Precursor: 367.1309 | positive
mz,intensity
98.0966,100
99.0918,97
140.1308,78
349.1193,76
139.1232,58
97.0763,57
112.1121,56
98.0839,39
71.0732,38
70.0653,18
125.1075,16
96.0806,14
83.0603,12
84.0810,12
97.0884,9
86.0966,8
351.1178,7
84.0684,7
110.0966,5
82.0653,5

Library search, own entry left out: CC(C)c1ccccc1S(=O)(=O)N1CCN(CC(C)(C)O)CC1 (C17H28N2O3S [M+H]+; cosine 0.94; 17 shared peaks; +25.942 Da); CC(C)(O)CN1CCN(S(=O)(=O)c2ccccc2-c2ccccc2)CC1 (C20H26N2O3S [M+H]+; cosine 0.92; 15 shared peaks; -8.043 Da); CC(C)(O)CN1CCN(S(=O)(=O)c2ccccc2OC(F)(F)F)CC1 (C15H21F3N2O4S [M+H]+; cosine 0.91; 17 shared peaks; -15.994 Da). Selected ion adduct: [M+H]+. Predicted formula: C15H21F3N2O3S. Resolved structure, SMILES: CC(C)(O)CN1CCN(S(=O)(=O)c2ccccc2C(F)(F)F)CC1. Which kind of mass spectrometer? Bruker timsTOF Pro 2. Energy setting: 40 eV. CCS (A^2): 176.2.
